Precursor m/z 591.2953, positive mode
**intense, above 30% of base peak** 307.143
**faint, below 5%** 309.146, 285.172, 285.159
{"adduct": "[2M+Na]+", "formula": "C17H20N2O2", "instrument": "Bruker timsTOF Pro 2", "collision_energy": "40 eV", "ccs": "251.0"}
